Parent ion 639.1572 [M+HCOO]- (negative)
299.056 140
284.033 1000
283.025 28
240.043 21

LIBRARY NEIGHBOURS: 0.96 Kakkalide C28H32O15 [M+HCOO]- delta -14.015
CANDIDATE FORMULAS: C20H30N6O13S (-0.3 ppm), C17H34ClF3N4O11S (+0.8 ppm), C27H30O15 (+0.9 ppm), C23H35ClF3O10P (-3.1 ppm); 455 CHNOPSFCl formulas within 5 ppm
FORMULA: C27H30O15
PRECURSOR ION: C28H31O17-
FRAGMENTS: 299.056 C16H11O6-, 284.033 C15H8O6-
RDBE: 13
CLASS: Isoflavonoids
NP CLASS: Shikimates and Phenylpropanoids > Isoflavonoids
GROUPS: phenol, alcohol, methoxy, glycoside, benzene ring
SMILES: COc1c(OC2OC(COC3OCC(O)C(O)C3O)C(O)C(O)C2O)cc2occ(-c3ccc(O)cc3)c(=O)c2c1O
NAME: Tectorigenin 7-O-xylosylglucoside
INSTRUMENT: Orbitrap ID-X
COLLISION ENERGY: NCE 60%
